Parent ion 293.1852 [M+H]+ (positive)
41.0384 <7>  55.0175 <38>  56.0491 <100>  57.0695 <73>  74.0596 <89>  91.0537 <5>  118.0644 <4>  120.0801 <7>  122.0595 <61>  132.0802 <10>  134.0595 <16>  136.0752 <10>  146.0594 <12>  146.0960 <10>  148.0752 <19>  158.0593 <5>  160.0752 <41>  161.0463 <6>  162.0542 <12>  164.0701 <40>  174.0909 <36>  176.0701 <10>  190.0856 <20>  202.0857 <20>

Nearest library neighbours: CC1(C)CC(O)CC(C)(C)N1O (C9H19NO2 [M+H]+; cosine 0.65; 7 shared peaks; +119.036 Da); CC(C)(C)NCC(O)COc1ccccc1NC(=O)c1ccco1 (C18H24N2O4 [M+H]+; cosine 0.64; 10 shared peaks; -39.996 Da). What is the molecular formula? C16H24N2O3. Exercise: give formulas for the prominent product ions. 174.0909 C11H12NO+; 164.0701 C9H10NO2+; 160.0752 C10H10NO+; 122.0595 C7H8NO+; 74.0596 C3H8NO+; 57.0695 C4H9+; 56.0491 C3H6N+; 55.0175 C3H3O+. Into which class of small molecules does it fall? Quinolines and derivatives / Hydroquinolines. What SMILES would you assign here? CC(C)(C)NCC(O)COc1cccc2c1CCC(=O)N2. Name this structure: Carteolol. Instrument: Orbitrap ID-X. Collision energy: NCE 60.
